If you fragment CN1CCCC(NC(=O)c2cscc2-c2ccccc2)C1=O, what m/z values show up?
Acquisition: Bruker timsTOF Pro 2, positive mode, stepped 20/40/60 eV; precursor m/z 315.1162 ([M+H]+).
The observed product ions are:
TALL: 115.055, 187.022 [C11H7OS+]
MEDIUM: 159.027 [C10H7S+], 297.107 [C17H17N2OS+], 315.117 [C17H19N2O2S+]
CCS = 167.6
